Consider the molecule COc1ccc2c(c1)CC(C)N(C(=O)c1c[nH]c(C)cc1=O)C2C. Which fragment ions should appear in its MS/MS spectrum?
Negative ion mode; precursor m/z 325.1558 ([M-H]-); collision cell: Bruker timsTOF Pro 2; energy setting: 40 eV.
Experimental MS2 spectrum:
dominant:
107.038 [C6H5NO-] / 108.046 [C6H6NO-] / 151.051 [C7H7N2O2-] / 160.077 [C10H10NO-] / 295.110 [C17H15N2O3-] / 325.158 [C19H21N2O3-]
intermediate:
133.066 [C9H9O-] / 135.032 [C7H5NO2-] / 174.092 [C11H12NO-] / 251.119 [C16H15N2O-] / 262.075 [C16H10N2O2-] / 277.098 [C17H13N2O2-]
minor:
133.040 [C7H5N2O-] / 177.067 [C9H9N2O2-] / 291.114 [C18H15N2O2-]
Collision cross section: 184.1
